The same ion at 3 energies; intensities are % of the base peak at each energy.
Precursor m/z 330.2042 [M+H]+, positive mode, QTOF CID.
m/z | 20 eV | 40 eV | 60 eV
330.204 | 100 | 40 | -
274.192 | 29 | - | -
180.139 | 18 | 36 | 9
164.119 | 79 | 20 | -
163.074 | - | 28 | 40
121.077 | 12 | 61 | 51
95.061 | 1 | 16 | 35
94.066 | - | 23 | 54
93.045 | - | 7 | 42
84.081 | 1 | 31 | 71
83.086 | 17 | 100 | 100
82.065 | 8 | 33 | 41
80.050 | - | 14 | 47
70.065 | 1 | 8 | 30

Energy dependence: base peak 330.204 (C16H24N7O+) at low CE -> 83.086 (C6H11+) at high CE.
{"fragments": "180.139 C11H18NO+; 163.074 C6H7N6+; 121.077 C7H9N2+; 95.061 C5H7N2+; 94.066 C6H8N+; 84.081 C5H10N+; 83.086 C6H11+; 82.065 C5H8N+", "formula": "C16H23N7O", "smiles": "C1CCC(CC(=O)N2CCCN(c3ccc4nnnn4n3)CC2)C1", "name": "2-cyclopentyl-1-(4-{[1,2,3,4]tetrazolo[1,5-b]pyridazin-6-yl}-1,4-diazepan-1-yl)ethan-1-one"}
